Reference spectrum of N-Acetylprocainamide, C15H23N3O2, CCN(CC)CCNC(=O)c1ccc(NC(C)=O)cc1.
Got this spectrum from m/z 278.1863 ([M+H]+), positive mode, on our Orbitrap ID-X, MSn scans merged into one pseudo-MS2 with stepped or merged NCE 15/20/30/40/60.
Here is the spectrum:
# strong [30-100%]
205.097, 120.044, 278.186
# medium [5-30%]
163.086, 65.038, 164.070, 92.049, 121.028
